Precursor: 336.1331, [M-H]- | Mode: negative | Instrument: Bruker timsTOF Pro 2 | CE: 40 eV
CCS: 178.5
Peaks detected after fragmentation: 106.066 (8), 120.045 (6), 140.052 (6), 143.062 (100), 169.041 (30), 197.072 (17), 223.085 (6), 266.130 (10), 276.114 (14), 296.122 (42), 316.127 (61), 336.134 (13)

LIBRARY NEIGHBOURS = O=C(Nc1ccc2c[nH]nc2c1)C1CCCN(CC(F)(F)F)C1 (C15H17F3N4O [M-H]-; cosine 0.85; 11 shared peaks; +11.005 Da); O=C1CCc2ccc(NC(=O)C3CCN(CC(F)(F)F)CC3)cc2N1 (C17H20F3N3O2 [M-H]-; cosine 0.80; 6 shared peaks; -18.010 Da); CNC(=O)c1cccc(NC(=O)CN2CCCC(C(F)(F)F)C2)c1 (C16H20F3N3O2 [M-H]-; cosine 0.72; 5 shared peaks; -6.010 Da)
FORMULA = C17H18F3N3O
FRAGMENTS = 316.127 C17H16F2N3O-; 296.122 C17H15FN3O-; 143.062 C9H7N2-
SMILES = C1C(C(=O)Nc2cccc3ncccc23)CCCN1CC(F)(F)F
